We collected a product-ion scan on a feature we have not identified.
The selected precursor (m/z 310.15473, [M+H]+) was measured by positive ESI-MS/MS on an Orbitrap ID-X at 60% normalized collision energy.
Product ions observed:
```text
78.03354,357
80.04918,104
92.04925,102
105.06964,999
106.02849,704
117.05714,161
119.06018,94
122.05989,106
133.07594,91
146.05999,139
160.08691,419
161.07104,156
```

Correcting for [M+H]+, the parent compound comes out at 310.15473 - 1.0073 = 309.1475 Da.
Entry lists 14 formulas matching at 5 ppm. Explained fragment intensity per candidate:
C18H19N3O2 -0.9 ppm, 100%
C11H16FN9O +4.1 ppm, 100%
C15H20FN3O3 -4.6 ppm, 100%
Coverage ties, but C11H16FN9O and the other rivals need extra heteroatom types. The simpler C18H19N3O2 is right (-0.9 ppm; RDBE 11).
Fragment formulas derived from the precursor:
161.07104 C9H9N2O+, loss of C9H11NO
160.08691 C9H10N3+, loss of C9H10O2
146.05999 C9H8NO+, loss of C9H12N2O
117.05714 C8H7N+, loss of C10H13N2O2
106.02849 C6H4NO+, loss of C12H16N2O
105.06964 C8H9+, loss of C10H11N3O2
78.03354 C5H4N+, loss of C13H16N2O2
Candidate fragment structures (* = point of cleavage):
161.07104 *N=C(C)CC(*)(O)c1cccnc1
160.08691 *N1N=C(C)CC1(*)c1cccnc1
146.05999 *N(*)C(=O)Cc1ccc(C)cc1
106.02849 *C(*)(O)c1cccnc1
Match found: C18H19N3O2 / CC1=NN(C(=O)Cc2ccc(C)cc2)C(O)(c2cccnc2)C1
